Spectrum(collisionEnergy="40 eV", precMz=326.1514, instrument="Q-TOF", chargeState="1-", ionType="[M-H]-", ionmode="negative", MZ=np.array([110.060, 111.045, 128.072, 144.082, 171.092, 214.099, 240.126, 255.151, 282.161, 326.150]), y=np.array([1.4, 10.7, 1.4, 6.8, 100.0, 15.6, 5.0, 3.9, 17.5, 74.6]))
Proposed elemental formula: C18H21N3O3. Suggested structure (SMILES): c1cc(C(=O)NC2CCC(C(=O)O)C2)cc(-c2cnn(C)c2)c1C.
